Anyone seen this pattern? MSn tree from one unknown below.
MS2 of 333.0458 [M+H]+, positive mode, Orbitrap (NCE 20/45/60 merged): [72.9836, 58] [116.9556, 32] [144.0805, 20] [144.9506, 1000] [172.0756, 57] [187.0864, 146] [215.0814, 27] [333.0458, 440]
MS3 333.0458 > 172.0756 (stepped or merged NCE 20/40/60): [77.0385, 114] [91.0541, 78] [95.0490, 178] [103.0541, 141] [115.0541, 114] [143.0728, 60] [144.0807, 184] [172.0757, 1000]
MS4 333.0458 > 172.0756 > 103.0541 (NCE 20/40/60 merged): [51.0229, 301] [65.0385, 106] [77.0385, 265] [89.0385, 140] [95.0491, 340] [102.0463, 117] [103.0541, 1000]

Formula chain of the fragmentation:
C16H14ClN2O2S+ -(C5H4ClNOS)-> C11H10NO+
Formula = C16H13ClN2O2S
Smiles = Cc1coc(-c2cc(NC(=O)c3ccc(Cl)s3)ccc2C)n1
